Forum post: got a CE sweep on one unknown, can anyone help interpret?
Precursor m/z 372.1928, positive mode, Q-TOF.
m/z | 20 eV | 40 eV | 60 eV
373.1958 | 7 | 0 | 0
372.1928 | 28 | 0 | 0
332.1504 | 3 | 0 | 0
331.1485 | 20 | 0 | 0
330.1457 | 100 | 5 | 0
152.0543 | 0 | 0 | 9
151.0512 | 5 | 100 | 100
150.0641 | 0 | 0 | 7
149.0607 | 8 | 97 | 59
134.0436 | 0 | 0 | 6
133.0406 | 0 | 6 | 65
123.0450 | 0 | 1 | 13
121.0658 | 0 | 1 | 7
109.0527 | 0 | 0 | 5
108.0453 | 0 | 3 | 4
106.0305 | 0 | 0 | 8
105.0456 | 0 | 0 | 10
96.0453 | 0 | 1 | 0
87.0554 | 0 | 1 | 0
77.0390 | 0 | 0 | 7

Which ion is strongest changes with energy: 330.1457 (C17H20N3O4+) at the low end, 151.0512 (C7H7N2O2+) at the high end.
adduct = [M+H]+
formula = C20H25N3O4
smiles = CC(C)Oc1ccc(CNC(=O)N(C)Cc2ccc3c(c2)OCCO3)cn1
name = 1-[(2,3-dihydro-1,4-benzodioxin-6-yl)methyl]-1-methyl-3-{[6-(propan-2-yloxy)pyridin-3-yl]methyl}urea
